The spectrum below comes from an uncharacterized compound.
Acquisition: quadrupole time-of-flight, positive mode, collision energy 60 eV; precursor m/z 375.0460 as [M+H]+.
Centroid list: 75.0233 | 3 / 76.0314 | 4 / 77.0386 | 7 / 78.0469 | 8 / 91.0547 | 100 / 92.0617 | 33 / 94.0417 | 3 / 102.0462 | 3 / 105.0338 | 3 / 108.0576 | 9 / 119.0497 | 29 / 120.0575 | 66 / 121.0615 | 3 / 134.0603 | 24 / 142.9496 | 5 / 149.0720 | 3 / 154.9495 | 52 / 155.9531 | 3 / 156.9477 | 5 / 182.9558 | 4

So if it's [M+H]+, the molecule itself is 375.0460 - 1.0073 = 374.0387 Da.
The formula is C16H15BrN4O2 (+2.4 ppm, RDBE 11).
Fragment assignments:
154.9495 C6H4Br+, loss of C10H12N4O2
142.9496 C5H4Br+, loss of C11H12N4O2
119.0497 C8H7O+, loss of C8H9BrN4O
91.0547 C7H7+, loss of C9H9BrN4O2
78.0469 C6H6+, loss of C10H10BrN4O2
77.0386 C6H5+, loss of C10H11BrN4O2; phenyl
76.0314 C6H4+, loss of C10H12BrN4O2
Product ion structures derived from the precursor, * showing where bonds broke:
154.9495 *c1cccc(Br)c1
119.0497 *CCOc1cccc(*)c1
Formula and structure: C16H15BrN4O2; COc1cccc(-c2nnn(CCOc3cccc(Br)c3)n2)c1
